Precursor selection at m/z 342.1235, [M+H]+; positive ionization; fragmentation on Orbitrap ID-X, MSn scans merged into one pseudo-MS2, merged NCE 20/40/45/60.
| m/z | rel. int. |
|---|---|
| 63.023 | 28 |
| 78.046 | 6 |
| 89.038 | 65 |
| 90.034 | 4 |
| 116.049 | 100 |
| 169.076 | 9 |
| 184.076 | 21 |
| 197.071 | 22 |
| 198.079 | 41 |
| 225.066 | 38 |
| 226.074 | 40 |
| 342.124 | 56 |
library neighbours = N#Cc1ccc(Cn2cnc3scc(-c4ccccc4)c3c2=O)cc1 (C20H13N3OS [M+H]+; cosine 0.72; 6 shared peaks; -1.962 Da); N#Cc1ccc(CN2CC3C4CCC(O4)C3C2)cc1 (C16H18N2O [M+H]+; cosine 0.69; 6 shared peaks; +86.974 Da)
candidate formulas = C21H15N3O2 (-0.6 ppm), C18H19ClF3N (+1.2 ppm), C12H24ClN3O4S (-4.0 ppm); 31 CHNOPSFCl formulas within 5 ppm
formula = C21H15N3O2
fragments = 226.074 C13H10N2O2+, 225.066 C13H9N2O2+, 198.079 C12H10N2O+, 116.049 C8H6N+, 89.038 C7H5+
smiles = Cc1ccc2c(c1)N(Cc1ccc(C#N)cc1)C(=O)c1cccnc1O2
